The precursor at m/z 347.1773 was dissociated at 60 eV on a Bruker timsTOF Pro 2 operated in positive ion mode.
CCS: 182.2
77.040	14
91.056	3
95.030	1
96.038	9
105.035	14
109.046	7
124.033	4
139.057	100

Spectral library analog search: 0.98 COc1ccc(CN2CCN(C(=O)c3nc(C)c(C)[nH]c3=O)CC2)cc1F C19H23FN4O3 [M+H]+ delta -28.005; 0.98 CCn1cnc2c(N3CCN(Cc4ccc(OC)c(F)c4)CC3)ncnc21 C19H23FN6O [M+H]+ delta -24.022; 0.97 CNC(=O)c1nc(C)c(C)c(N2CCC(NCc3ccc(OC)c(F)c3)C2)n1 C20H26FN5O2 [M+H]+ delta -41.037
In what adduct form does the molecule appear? [M+H]+
Formulas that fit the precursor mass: C12H29ClFN4O2P (-0.1 ppm), C19H23FN2O3 (+2.2 ppm), C13H28ClFN2O5 (+8.5 ppm), C15H19FN8O (+9.9 ppm); 57 CHNOPSFCl formulas within 10 ppm
What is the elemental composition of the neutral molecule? C19H23FN2O3
Are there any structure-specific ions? 109.046 = fluorobenzyl
Structure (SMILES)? c1cc(C)c(C(=O)NC2CCN(Cc3ccc(OC)c(F)c3)CC2)o1
